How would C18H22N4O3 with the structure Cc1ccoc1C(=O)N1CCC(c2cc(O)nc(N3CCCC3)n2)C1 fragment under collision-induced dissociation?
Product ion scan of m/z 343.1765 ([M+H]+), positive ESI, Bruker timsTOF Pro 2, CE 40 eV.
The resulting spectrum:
109.029	1.00
122.060	0.06
206.130	0.14
216.114	0.05
218.130	0.20
233.140	0.05
261.135	0.21
343.177	0.13
CCS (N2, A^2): 178.3
